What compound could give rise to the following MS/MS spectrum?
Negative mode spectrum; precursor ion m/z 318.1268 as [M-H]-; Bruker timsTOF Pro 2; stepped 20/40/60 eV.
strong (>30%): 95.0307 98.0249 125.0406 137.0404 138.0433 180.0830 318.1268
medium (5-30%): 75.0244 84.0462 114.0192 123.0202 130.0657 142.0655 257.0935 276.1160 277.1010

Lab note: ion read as [M-H]-, so M = 318.1268 + 1.0073 = 319.1341 Da.
Accurate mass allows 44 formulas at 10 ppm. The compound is C16H18FN3O3 (+2.7 ppm, 9 rings plus double bonds).
Diagnostic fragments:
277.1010 C14H14FN2O3-, loss of acetonitrile (C2H3N)
180.0830 C10H11FNO-, loss of C6H6N2O2
138.0433 C6H6N2O2-, loss of C10H11FNO
137.0404 C8H6FO-, loss of C8H11N3O2
125.0406 C7H6FO-, loss of C9H11N3O2
98.0249 C4H4NO2-, loss of C12H13FN2O
95.0307 C6H4F-, loss of C10H13N3O3
Substructure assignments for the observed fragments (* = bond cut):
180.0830 *N1CCOC(c2ccccc2F)C1
138.0433 *C(=O)Nc1c(C)noc1C
125.0406 *OC(*)c1ccccc1F
95.0307 *c1ccccc1F
ID: Cc1noc(C)c1NC(=O)N1CCOC(c2ccccc2F)C1  FORMULA: C16H18FN3O3
